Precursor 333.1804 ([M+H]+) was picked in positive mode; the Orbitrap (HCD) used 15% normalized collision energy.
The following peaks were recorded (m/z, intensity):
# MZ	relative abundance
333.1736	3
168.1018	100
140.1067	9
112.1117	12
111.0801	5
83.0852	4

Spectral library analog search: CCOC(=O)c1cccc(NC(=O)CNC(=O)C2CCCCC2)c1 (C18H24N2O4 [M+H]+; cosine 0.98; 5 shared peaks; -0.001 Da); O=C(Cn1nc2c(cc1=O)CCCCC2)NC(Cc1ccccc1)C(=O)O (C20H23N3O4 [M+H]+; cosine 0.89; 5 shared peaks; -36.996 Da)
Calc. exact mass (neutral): 332.1736
Formula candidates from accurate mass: C18H24N2O4 (-1.5 ppm), C12H25N6O3P (+1.7 ppm), C17H27F2O2P (+4.4 ppm); 19 CHNOPSFCl formulas within 5 ppm
What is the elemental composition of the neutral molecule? C18H24N2O4
Formula, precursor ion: C18H25N2O4+
Can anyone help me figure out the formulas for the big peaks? 168.1018 C9H14NO2+, 140.1067 C8H14NO+, 112.1117 C7H14N+
Rings/DBs: 8
Substructures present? ester, amide, methoxy, benzene ring
Structure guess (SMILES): COC(=O)c1ccc(NC(=O)CNC(=O)C2CCCCC2)c(C)c1
Record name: Methyl 4-(2-(cyclohexanecarboxamido)acetamido)-3-methylbenzoate
